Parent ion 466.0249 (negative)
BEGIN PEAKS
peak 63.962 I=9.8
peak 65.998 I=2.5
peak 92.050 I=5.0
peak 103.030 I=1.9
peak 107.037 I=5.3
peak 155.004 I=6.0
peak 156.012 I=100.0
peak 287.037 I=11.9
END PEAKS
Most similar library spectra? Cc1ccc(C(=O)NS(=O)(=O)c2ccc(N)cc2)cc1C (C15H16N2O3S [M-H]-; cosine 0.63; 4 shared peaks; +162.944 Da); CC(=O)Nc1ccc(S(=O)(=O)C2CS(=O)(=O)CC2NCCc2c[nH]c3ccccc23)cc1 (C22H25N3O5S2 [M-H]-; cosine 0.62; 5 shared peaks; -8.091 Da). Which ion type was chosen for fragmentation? [M-H]-. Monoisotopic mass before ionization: 467.0318. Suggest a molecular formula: C20H13ClF3N3O3S. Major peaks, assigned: 156.012 C6H6NO2S-; 92.050 C6H6N-; 63.962 O2S-. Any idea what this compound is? Lp-PLA2-IN-3. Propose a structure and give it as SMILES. N#Cc1cc(NS(=O)(=O)c2ccc(N)cc2)ccc1Oc1ccc(Cl)c(C(F)(F)F)c1. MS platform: Orbitrap ID-X. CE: NCE 60.
